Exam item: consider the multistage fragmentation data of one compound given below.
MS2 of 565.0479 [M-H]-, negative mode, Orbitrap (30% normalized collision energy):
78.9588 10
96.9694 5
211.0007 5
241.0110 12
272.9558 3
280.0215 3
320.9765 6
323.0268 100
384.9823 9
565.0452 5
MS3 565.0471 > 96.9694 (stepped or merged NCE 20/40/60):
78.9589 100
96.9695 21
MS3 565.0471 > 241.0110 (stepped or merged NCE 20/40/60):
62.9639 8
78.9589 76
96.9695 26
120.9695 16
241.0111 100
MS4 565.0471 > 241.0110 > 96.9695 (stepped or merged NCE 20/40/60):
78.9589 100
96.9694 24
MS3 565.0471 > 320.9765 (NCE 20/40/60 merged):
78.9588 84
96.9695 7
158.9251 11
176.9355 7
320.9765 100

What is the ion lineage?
C15H23N2O17P2- -(C15H21N2O13P)-> H2O4P-
Formula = C15H24N2O17P2
Class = Nucleosides, nucleotides, and analogues > Pyrimidine nucleotides > Pyrimidine nucleotide sugars
Name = UDP-D-glucose
Smiles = O=c1ccn(C2OC(COP(=O)(O)OP(=O)(O)OC3OC(CO)C(O)C(O)C3O)C(O)C2O)c(=O)[nH]1
Reported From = Streptomyces hygroscopicus, Homo sapiens and 3 more
